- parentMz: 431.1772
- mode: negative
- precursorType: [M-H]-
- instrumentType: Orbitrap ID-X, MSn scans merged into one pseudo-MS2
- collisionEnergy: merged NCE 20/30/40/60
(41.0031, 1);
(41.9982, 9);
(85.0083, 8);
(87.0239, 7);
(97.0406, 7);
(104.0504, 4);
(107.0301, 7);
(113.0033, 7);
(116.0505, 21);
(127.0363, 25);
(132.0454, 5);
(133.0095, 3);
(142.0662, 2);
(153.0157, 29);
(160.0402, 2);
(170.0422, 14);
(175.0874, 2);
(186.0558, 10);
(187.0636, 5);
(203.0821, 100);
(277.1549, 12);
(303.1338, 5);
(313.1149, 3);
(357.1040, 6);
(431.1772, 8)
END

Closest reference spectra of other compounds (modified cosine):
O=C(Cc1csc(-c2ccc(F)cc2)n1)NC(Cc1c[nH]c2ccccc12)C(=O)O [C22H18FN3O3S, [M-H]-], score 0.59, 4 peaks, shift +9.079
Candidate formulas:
C13H24N10O7 (+3.5 ppm), C23H26F2N2O4 (-3.7 ppm), C23H32ClF3S (-4.8 ppm), C16H35Cl2N4O3P (+4.8 ppm); 84 CHNOPSFCl formulas within 5 ppm
Provide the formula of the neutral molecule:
C23H26F2N2O4
From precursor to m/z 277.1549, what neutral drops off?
C8H4F2O
Are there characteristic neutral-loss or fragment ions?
41.9982 = cyanate
Best-matching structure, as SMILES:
CC(NC(=O)Cc1cc(F)cc(F)c1)C(=O)NC(C(=O)OC(C)(C)C)c1ccccc1
So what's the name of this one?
dapt
